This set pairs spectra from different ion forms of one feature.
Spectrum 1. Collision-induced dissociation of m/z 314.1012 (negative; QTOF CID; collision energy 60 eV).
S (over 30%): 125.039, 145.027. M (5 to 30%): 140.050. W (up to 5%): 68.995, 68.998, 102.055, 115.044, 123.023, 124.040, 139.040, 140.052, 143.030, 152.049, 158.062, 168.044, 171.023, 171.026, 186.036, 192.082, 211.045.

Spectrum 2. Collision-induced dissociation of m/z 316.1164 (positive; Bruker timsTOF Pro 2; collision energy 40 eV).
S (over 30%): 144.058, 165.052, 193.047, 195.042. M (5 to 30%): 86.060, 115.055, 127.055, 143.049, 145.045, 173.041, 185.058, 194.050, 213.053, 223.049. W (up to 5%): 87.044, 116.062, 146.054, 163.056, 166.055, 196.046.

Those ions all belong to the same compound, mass 315.1085 from 314.1012 as [M-H]-; 315.1091 from 316.1164 as [M+H]+.
Composition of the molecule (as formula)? C15H16F3NO3. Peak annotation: from the [M-H]- precursor, 186.036 C11H5FNO-, 145.027 C7H4F3-, 140.050 C10H6N-, 125.039 C10H5-, 68.995 CF3-. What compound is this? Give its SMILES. O=C(O)CCCNC(=O)C1CC1c1ccccc1C(F)(F)F.
